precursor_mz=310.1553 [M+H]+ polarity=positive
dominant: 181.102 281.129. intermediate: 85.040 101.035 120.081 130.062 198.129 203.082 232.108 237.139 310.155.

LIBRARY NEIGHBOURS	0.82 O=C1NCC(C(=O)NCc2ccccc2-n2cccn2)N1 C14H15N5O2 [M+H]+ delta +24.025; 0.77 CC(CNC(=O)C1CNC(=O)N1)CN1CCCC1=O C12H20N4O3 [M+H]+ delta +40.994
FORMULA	C18H19N3O2
SMILES	O=C1NCC(C(=O)NCC(c2ccccc2)c2ccccc2)N1
NAME	N-(2,2-diphenylethyl)-2-oxoimidazolidine-4-carboxamide
INSTRUMENT	Bruker timsTOF Pro 2
COLLISION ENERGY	20 eV
CCS	172.6
